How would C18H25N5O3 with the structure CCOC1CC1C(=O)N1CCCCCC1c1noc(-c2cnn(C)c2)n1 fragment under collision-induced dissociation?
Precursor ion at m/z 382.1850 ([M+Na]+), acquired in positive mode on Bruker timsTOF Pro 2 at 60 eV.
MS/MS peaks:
| m/z | rel. int. | ion |
|---|---|---|
| 80.0495 | 6 | C5H6N+ |
| 80.0579 | 4 |  |
| 81.0698 | 4 | C6H9+ |
| 85.0284 | 35 | C4H5O2+ |
| 95.0879 | 2 |  |
| 98.0966 | 100 | C6H12N+ |
| 106.0664 | 3 | C7H8N+ |
| 119.0868 | 3 |  |
| 128.0720 | 5 | C6H10NO2+ |
| 136.1122 | 25 | C9H14N+ |
| 136.1185 | 6 |  |
| 182.1180 | 21 | C10H16NO2+ |
